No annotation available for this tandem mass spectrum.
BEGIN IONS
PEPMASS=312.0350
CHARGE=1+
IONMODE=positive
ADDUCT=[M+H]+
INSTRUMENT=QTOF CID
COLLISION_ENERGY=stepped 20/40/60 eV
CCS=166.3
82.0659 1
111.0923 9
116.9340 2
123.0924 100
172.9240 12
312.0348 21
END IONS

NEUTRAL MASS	311.0269
PRECURSOR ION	C12H15BrN3O2+
FRAGMENTS	172.9240 C5H2BrO2+, 123.0924 C7H11N2+, 111.0923 C6H11N2+
FORMULA	C12H14BrN3O2
RDBE	7
GROUPS	amide; furan; pyrazole; aryl bromide
SMILES	Cc1nn(C)c(C)c1CNC(=O)c1ccc(Br)o1
